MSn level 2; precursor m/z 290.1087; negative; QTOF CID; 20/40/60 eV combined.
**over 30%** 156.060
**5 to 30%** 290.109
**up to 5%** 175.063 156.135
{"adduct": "[M-H]-", "candidate_formulas": "C13H17N5OS (+2.0 ppm), C8H12F3N9 (-2.7 ppm), C11H19FN3O3P (+4.0 ppm), C18H14FN3 (-4.1 ppm), C8H17F4N5S (+6.5 ppm); 26 CHNOPSFCl formulas within 10 ppm", "formula": "C13H17N5OS", "smiles": "CC(C)(C)c1nsc(NC(=O)NCc2cccnc2)n1", "name": "3-(3-tert-butyl-1,2,4-thiadiazol-5-yl)-1-[(pyridin-3-yl)methyl]urea"}
